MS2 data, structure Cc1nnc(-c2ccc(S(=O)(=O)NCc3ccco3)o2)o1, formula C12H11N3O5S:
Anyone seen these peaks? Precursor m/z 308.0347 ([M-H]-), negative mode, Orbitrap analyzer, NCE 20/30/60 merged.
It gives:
30-100% | 64.9698	163.0385	308.0340
5-30% | 41.9981	65.0027	83.0247	157.9912	224.0023
